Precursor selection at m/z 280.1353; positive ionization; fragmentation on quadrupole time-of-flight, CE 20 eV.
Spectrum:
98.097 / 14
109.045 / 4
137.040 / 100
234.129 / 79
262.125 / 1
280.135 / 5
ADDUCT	[M+H]+
NEUTRAL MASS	279.1271
FORMULA	C15H18FNO3
FRAGMENTS	234.129 C14H17FNO+; 137.040 C8H6FO+; 98.097 C6H12N+
DIAGNOSTIC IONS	109.045 = fluorobenzyl
SMILES	C1(C(=O)O)C(C)CCCN1C(=O)c1cc(C)cc(F)c1
NAME	1-(3-fluoro-5-methylbenzoyl)-3-methylpiperidine-2-carboxylic acid
